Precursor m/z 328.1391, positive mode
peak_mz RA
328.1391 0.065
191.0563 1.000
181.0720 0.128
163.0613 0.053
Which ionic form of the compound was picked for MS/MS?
[M+H]+
Formula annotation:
C16H17N5O3
Compound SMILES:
CCOc1ccccc1NC(=O)Cn1cnc2c(cnn2C)c1=O
MS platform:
Orbitrap ID-X
Collision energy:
NCE 20
